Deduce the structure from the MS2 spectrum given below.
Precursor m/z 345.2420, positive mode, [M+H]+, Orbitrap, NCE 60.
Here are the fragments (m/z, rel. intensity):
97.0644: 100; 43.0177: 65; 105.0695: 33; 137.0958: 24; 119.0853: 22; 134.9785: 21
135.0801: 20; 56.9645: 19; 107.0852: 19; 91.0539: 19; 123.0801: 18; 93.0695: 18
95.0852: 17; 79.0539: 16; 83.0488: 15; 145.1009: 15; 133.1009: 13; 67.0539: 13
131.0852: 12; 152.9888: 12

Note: [M+H]+ assumed; M = 345.2420 - 1.0073 = 344.2347 Da.
Formula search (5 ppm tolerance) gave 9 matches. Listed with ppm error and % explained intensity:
C22H32O3 -1.2 ppm, 89%
C16H33N4O2P +1.8 ppm, 84%
C15H32N6OS -3.2 ppm, 84%
C15H29FN6O2 +3.3 ppm, 84%
Of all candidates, C22H32O3 explains the product ions best (-1.2 ppm, RDBE 7).
Main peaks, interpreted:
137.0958 C9H13O+, loss of C13H20O2
135.0801 C9H11O+, loss of C13H22O2
119.0853 C9H11+, loss of C13H22O3
107.0852 C8H11+, loss of C14H22O3
105.0695 C8H9+, loss of C14H24O3
97.0644 C6H9O+, loss of C16H24O2
43.0177 C2H3O+, loss of C20H30O2
Matched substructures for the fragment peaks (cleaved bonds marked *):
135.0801 *C(C)C1=CC(=O)CCC1(*)C
This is medrysone (C22H32O3): CC(=O)C1CCC2C3CC(C)C4=CC(=O)CCC4(C)C3C(O)CC12C
Positional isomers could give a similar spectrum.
